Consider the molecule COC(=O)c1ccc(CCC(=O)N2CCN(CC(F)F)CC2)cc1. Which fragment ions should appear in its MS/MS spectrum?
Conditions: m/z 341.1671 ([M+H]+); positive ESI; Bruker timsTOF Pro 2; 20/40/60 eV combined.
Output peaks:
big peaks (30-100%): 341.168 [C17H23F2N2O3+], 151.105 [C6H13F2N2+]
mid-size peaks (5-30%): 163.076, 147.081, 131.050, 121.065 [C8H9O+], 108.062 [C4H8F2N+], 88.056 [C4H7FN+]
Ion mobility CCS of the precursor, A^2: 170.6
